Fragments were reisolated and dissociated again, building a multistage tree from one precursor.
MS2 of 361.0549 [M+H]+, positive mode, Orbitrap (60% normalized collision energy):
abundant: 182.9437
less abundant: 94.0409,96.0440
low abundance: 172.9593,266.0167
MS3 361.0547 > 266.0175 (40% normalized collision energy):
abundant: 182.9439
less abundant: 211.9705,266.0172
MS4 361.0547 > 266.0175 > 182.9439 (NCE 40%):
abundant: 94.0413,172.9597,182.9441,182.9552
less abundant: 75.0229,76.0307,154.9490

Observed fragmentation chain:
C17H18BrN2O2+ -(C5H5NO)-> C12H13BrNO+ -(C5H9N)-> C7H4BrO+
FORMULA	C17H17BrN2O2
SMILES	O=C(c1ccccc1Br)N1CCC(COc2ccccn2)C1
